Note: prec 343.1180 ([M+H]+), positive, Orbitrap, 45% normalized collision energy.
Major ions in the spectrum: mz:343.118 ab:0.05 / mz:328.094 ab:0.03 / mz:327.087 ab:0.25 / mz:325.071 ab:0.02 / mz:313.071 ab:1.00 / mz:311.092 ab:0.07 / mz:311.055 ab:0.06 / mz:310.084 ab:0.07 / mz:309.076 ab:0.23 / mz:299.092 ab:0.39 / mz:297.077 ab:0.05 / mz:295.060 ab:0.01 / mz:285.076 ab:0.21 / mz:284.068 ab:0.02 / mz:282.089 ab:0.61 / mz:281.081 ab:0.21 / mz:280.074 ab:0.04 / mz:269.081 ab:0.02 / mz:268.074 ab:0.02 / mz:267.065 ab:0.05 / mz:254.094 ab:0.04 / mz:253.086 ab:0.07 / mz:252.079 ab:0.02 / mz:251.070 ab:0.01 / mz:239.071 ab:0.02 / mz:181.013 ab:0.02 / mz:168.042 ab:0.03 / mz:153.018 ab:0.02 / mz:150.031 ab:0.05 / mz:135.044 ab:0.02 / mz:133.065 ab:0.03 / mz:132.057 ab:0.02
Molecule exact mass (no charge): 342.1103. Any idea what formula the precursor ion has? C19H19O6+. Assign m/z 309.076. C18H13O5+. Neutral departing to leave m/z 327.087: CH4. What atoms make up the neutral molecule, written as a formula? C19H18O6. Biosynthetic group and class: Shikimates and Phenylpropanoids / Flavonoids. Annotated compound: Scutellarein tetramethyl ether. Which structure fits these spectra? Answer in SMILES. c1(-c2ccc(OC)cc2)cc(=O)c2c(OC)c(OC)c(OC)cc2o1.
